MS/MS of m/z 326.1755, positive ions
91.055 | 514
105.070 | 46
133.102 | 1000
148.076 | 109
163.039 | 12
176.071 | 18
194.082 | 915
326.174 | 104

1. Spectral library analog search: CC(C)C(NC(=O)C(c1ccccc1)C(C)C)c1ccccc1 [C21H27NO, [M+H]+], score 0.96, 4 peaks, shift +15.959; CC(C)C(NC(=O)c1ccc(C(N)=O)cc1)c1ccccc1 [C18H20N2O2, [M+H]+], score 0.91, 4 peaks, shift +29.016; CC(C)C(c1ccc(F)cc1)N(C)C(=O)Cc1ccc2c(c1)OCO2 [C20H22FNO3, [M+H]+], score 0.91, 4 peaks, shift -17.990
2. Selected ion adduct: [M+H]+
3. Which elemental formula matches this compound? C20H23NO3
4. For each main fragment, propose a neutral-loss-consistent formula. 194.082 C10H12NO3+; 148.076 C9H10NO+; 133.102 C10H13+; 105.070 C8H9+; 91.055 C7H7+
5. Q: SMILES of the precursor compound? CC(C)C(c1ccccc1)N(C)C(=O)c1cccc(CC(=O)O)c1
6. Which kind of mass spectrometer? Bruker timsTOF Pro 2
7. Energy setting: 20 eV
8. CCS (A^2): 180.0
